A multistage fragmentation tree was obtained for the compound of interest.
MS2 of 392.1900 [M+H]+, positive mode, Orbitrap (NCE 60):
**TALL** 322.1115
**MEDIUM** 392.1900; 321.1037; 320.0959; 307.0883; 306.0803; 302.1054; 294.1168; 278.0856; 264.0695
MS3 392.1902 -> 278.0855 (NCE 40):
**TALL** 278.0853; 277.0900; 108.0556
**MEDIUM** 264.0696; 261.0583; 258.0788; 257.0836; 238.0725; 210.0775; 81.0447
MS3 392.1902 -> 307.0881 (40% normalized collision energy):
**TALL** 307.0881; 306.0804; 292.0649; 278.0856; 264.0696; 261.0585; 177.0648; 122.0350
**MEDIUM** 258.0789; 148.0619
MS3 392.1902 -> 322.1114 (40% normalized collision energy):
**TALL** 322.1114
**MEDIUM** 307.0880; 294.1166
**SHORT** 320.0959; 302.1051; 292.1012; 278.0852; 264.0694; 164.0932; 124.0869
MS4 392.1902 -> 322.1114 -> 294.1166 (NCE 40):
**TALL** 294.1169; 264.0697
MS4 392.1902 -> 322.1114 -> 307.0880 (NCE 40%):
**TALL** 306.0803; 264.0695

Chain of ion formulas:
C19H24F2N5O2+ -(C7H14O)-> C12H10F2N5O+
C19H24F2N5O2+ -(C5H10)-> C14H14F2N5O2+ -(CO)-> C13H14F2N5O+
C19H24F2N5O2+ -(C5H10)-> C14H14F2N5O2+ -(CH3)-> C13H11F2N5O2+
Q: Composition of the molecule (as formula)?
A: C19H23F2N5O2
Q: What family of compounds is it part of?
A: Pteridines and derivatives
Q: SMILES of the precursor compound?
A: CC(C)CCN1c2nc(Nc3cc(F)c(O)c(F)c3)ncc2N(C)C(=O)C1C
Q: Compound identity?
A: BI-D1870
